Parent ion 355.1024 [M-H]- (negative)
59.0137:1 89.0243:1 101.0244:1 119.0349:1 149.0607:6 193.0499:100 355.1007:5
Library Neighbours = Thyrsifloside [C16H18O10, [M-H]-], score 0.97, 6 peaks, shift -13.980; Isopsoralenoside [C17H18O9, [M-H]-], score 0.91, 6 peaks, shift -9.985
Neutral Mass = 356.1107
Candidate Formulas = C13H26ClN2O3PS (+1.8 ppm), C16H20O9 (-3.0 ppm), C20H20O4S (+4.1 ppm), C20H21ClN2S (-4.8 ppm); 54 CHNOPSFCl formulas within 5 ppm
Formula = C16H20O9
Fragments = 193.0499 C10H9O4-; 149.0607 C9H9O2-
Smiles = COc1ccc(C=CC(=O)O)c(OC2OC(CO)C(O)C(O)C2O)c1
Main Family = Asteraceae
Instrument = Orbitrap ID-X
Collision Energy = NCE 15
